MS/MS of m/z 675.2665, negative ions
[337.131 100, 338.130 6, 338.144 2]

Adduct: [2M-H]-
Neutral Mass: 338.1379
Formula: C18H18N4O3
Rdbe: 12
Instrument: Bruker timsTOF Pro 2
Collision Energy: 20 eV
Ccs: 250.3
